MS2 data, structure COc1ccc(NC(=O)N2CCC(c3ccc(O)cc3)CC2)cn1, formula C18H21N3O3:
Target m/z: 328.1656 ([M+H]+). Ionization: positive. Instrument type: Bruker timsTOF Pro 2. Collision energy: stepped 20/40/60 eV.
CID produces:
m/z|Rel. Int.
151.0511|100
136.0277|25
328.1664|24
178.1236|15
119.0248|13
108.0326|8
91.0295|2
CCS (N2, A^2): 188.9
